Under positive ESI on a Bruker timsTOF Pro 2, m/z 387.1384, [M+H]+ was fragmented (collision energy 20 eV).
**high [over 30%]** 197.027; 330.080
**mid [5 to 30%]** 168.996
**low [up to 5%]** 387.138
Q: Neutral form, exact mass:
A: 386.1300
Q: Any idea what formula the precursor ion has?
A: C20H23N2O4S+
Q: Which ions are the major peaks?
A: 330.080 C17H16NO4S+, 197.027 C9H9O3S+, 168.996 C7H5O3S+
Q: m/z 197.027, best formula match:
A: C9H9O3S+
Q: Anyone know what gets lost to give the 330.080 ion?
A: C3H7N
Q: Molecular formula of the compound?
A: C20H22N2O4S
Q: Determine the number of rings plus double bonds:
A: 11
Q: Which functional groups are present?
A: amide; sulfone; benzene ring
Q: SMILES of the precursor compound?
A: CCS(=O)(=O)c1ccccc1C(=O)Nc1cc(C(=O)NC2CC2)ccc1C
Q: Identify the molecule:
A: N-cyclopropyl-3-[2-(ethanesulfonyl)benzamido]-4-methylbenzamide
